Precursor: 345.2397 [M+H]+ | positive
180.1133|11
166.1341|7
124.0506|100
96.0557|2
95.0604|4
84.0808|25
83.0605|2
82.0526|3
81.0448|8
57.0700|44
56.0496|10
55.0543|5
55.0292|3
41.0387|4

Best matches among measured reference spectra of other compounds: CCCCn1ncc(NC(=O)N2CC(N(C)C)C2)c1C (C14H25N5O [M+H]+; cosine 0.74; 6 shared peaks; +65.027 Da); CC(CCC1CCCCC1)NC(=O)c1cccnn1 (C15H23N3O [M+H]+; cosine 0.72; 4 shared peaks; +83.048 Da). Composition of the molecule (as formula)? C18H28N6O. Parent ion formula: C18H29N6O+. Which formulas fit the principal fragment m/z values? 180.1133 C9H14N3O+, 124.0506 C5H6N3O+, 84.0808 C5H10N+, 57.0700 C4H9+, 56.0496 C3H6N+. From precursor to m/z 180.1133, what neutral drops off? C9H15N3. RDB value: 8. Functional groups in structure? urea, piperidine, pyrazole. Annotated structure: Cc1c(NC(=O)N2CCC(c3ccnn3C)CC2)cnn1CC(C)C. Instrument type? Orbitrap ID-X. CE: NCE 60%.
